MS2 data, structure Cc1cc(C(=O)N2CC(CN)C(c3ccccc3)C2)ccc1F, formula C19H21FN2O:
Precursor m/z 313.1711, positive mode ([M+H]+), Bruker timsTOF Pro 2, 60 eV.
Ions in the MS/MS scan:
strong (>30%): 109.045
medium (5-30%): 83.030 137.040
weak (<5%): 89.039
CCS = 181.5
